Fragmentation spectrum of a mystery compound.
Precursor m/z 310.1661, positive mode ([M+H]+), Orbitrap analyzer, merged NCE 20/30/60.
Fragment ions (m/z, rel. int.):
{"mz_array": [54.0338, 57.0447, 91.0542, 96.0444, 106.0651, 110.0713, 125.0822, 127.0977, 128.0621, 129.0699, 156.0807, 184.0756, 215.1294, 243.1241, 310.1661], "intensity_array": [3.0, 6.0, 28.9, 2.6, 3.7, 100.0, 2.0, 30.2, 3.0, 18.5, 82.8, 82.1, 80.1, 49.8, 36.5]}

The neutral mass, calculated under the [M+H]+ assumption, is 310.1661 - 1.0073 = 309.1588 Da.
At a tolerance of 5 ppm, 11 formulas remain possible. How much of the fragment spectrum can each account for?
C17H19N5O -0.4 ppm, 100%
C9H21ClFN9 -1.4 ppm, 93%
C9H23N7O3S +1.7 ppm, 29%
C12H19F4N5 +3.8 ppm, 36%
C14H20FN5O2 -4.1 ppm, 73%
Formula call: C17H19N5O | -0.4 ppm | RDBE 11
Product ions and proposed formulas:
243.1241 C13H15N4O+, loss of C4H5N
215.1294 C12H15N4+, loss of C5H5NO
184.0756 C12H10NO+, loss of C5H10N4
156.0807 C11H10N+, loss of C6H10N4O
110.0713 C5H8N3+, loss of C12H12N2O
Annotation: Cn1cnc(CCNC(=O)C(c2ccccc2)n2cccc2)n1, C17H19N5O
